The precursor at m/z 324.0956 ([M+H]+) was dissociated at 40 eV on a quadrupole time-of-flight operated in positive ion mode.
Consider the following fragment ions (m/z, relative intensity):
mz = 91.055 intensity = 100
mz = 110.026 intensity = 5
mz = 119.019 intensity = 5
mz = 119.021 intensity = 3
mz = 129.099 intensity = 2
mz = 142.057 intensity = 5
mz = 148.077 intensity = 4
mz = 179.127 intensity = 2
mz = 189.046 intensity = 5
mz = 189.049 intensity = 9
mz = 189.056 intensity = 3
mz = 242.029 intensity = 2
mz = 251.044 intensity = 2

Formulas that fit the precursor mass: C15H12F3N3O2 (+0.5 ppm), C8H20F2N3O4PS (+0.9 ppm), C7H16F3N5O4S (+2.5 ppm), C7H19F2N5O3S2 (-4.4 ppm), C14H18N3O2PS (+8.0 ppm); 67 CHNOPSFCl formulas within 10 ppm. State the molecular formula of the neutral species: C15H12F3N3O2. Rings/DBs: 10. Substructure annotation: amide, nitrile, benzene ring, trifluoromethyl. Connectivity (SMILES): N#Cc1c[nH]c(C(=O)NCc2ccc(OCC(F)(F)F)cc2)c1.
